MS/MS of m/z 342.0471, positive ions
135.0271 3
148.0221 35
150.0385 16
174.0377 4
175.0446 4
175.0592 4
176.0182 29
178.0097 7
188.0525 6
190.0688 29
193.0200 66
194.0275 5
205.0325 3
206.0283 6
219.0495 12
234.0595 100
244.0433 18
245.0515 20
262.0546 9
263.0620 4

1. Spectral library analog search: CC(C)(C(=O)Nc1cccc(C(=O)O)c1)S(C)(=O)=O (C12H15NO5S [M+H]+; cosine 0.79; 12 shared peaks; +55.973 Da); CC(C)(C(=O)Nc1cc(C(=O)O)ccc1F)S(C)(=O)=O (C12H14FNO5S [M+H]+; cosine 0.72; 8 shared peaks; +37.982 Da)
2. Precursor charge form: [M+H]+
3. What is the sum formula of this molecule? C14H15NO5S2
4. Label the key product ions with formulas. 262.0546 C13H12NO3S+, 244.0433 C13H10NO2S+, 234.0595 C12H12NO2S+, 193.0200 C9H7NO2S+, 190.0688 C11H12NS+, 188.0525 C11H10NS+, 178.0097 C9H6O2S+, 148.0221 C8H6NS+
5. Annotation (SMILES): CC(C)(C(=O)Nc1ccc2sc(C(=O)O)cc2c1)S(C)(=O)=O
6. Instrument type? Bruker timsTOF Pro 2
7. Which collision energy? 40 eV
8. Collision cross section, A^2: 179.2
